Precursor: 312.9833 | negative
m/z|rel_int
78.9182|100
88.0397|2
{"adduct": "[M-H]-", "neutral_mass": "313.9902", "formula": "C11H11BrN2O4", "diagnostic_ions": "78.9182 = bromide", "smiles": "CC(O)C(=O)NN=Cc1cc2c(cc1Br)OCO2", "instrument": "Orbitrap ID-X", "collision_energy": "NCE 60"}
